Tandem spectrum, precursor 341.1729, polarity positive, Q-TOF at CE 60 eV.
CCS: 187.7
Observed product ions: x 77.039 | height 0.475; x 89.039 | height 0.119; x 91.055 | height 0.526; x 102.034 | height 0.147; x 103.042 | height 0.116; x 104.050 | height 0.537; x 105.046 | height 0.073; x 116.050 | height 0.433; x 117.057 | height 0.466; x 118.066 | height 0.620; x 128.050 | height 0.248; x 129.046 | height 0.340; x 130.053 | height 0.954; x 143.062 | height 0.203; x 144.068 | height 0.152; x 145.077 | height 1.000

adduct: [M+H]+
formula: C17H20N6O2
groups: amide; aniline nitrogen; nitrile; benzene ring; piperidine
smiles: CN(C)c1cc(C#N)cc(C(=O)N2CCCCC2c2nc(=O)[nH][nH]2)c1
